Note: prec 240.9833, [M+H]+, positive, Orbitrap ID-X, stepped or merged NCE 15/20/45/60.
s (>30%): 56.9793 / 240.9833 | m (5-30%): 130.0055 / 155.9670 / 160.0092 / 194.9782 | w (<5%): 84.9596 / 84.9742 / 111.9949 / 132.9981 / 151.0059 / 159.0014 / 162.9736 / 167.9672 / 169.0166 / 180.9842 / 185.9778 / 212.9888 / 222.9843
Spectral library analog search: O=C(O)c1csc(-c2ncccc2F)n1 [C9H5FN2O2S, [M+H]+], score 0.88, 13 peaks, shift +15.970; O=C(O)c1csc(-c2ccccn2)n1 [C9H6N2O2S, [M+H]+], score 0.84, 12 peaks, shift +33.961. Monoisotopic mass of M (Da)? 239.9760. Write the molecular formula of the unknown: C9H5ClN2O2S. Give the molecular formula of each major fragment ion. 194.9782 C8H4ClN2S+, 160.0092 C8H4N2S+. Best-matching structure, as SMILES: O=C(O)c1csc(-c2ncccc2Cl)n1.
